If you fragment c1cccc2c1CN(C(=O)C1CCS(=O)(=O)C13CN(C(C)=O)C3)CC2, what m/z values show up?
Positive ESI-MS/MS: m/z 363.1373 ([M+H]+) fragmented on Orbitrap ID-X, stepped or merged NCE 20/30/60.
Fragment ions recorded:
[67.0539 / 12 | 94.0648 / 14 = C6H8N+ | 96.0441 / 50 = C5H6NO+ | 97.0519 / 13 = C5H7NO+ | 105.0696 / 15 = C8H9+ | 108.0442 / 20 = C6H6NO+ | 110.0598 / 40 = C6H8NO+ | 117.0696 / 32 = C9H9+ | 119.0854 / 11 = C9H11+ | 122.0598 / 33 = C7H8NO+ | 125.0833 / 34 = C7H11NO+ | 132.0807 / 100 = C9H10N+ | 134.0963 / 100 = C9H12N+ | 170.0272 / 34 = C7H8NO2S+ | 188.0377 / 44 = C7H10NO3S+ | 226.1229 / 13 = C15H16NO+ | 230.0483 / 29 = C9H12NO4S+ | 238.1228 / 13 = C16H16NO+ | 304.1005 / 13 = C16H18NO3S+ | 363.1369 / 53 = C18H23N2O4S+]
